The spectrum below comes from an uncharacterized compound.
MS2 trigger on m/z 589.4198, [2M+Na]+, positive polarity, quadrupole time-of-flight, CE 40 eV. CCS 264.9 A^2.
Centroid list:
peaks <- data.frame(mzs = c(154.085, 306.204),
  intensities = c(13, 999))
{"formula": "C16H29NO3", "smiles": "CC(C)CC(NC(=O)C1CCC(C(C)C)CC1)C(=O)O"}
